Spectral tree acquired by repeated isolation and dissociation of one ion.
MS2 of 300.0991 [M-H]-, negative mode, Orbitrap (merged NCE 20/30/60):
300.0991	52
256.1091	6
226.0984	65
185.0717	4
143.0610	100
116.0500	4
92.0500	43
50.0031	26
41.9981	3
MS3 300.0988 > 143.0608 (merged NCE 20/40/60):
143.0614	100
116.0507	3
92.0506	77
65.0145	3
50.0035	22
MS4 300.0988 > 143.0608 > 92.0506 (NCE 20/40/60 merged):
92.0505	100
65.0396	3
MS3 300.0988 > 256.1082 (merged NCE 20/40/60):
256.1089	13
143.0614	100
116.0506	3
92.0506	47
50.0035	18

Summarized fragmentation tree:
C15H14N3O4- -(C6H7NO4)-> C9H7N2- -(C3HN)-> C6H6N-
C15H14N3O4- -(CO2)-> C14H14N3O2-
FORMULA	C15H15N3O4
SMILES	O=C(NC1(C(=O)O)CCOC1)c1ccn(-c2ccccc2)n1
